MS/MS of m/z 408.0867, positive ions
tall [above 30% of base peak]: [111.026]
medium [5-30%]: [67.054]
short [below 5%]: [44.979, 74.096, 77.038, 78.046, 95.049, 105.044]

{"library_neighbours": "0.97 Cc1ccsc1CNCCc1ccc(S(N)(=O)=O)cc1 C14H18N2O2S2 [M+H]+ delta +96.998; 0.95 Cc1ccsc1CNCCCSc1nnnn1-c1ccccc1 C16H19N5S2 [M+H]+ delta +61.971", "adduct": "[M+H]+", "formula": "C18H21N3O2S3", "fragments": "111.026 C6H7S+; 95.049 C6H7O+", "smiles": "CCN(CC)C(=O)CSc1nc2ccsc2c(=O)n1CCc1cccs1", "instrument": "Orbitrap ID-X", "collision_energy": "NCE 60%"}
